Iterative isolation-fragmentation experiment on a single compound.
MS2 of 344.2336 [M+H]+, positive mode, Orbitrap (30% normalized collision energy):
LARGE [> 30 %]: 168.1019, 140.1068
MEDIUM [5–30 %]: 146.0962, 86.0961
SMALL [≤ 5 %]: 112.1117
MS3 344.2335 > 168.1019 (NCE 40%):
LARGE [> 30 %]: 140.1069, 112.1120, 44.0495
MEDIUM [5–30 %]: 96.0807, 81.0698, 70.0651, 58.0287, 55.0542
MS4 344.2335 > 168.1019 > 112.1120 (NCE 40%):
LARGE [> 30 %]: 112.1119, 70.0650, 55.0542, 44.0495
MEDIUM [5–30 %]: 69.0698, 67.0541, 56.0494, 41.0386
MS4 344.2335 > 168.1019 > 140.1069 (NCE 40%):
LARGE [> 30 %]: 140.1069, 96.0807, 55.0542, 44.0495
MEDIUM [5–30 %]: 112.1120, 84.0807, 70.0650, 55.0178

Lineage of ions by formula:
C20H30N3O2+ -(C11H16N2)-> C9H14NO2+ -(C2O2)-> C7H14N+
C20H30N3O2+ -(C11H16N2)-> C9H14NO2+ -(CO)-> C8H14NO+
1. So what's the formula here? C20H29N3O2
2. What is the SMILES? O=C1CCCCCCN1CC(=O)N1CCCCCC1c1ccncc1
